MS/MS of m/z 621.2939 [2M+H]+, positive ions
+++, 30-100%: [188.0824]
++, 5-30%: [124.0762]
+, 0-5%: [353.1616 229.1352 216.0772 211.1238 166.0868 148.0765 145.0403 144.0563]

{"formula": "C17H18N4O2", "rdbe": "11", "smiles": "Cn1cccc1C1COCCN1C(=O)c1n[nH]c2ccccc12", "instrument": "Bruker timsTOF Pro 2", "collision_energy": "40 eV", "ccs": "235.1"}
